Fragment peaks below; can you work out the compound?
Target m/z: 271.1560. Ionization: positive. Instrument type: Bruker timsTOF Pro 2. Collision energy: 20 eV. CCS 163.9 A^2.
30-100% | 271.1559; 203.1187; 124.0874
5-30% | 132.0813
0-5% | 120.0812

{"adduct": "[M+H]+", "formula": "C15H18N4O", "smiles": "O=C(CNCCn1cccn1)N1CCc2ccccc21"}
